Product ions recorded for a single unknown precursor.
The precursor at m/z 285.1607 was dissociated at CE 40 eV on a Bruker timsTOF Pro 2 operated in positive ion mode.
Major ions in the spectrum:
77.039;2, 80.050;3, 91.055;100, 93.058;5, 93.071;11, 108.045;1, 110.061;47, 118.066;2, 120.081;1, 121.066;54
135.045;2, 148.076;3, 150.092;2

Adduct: [M+H]+
Neutral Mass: 284.1525
Precursor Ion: C17H21N2O2+
Fragments: 121.066 C8H9O+; 110.061 C6H8NO+; 93.071 C7H9+; 93.058 C6H7N+; 91.055 C7H7+
Diagnostic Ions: 91.055 = benzyl/tropylium
Formula: C17H20N2O2
Groups: methoxy; secondary amine; benzene ring; pyridine
Smiles: COc1ccccc1CNC1CCOC1c1cccnc1
